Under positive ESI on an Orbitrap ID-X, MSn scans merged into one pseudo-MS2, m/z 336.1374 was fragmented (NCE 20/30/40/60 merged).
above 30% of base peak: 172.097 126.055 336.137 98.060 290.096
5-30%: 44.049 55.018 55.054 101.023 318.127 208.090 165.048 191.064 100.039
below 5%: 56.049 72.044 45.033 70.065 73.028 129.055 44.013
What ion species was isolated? [M+H]+. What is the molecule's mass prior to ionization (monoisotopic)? 335.1304. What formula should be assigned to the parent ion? C16H22N3O3S+. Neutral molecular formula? C16H21N3O3S. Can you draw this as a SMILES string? CCOC(=O)CCC(=O)NCCn1nc(-c2cccs2)cc1C.
